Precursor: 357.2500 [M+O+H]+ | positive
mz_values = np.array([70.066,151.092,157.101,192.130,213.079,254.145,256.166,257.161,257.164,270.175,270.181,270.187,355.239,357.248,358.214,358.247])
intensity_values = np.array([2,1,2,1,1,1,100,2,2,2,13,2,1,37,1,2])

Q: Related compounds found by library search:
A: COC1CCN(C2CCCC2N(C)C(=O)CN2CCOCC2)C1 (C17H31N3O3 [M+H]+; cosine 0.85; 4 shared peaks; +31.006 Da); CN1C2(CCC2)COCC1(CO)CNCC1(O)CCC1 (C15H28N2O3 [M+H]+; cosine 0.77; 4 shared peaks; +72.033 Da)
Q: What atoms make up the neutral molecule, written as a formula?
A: C17H32N4O3
Q: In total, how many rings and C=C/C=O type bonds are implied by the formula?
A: 4
Q: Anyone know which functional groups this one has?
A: tertiary amine; urea; piperidine; morpholine
Q: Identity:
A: 2-methyl-N-{[1-methyl-4-(morpholin-4-yl)piperidin-4-yl]methyl}morpholine-4-carboxamide
Q: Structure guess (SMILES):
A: CC1CN(C(=O)NCC2(N3CCOCC3)CCN(C)CC2)CCO1
Q: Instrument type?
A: Bruker timsTOF Pro 2
Q: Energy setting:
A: 20 eV
Q: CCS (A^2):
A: 188.7
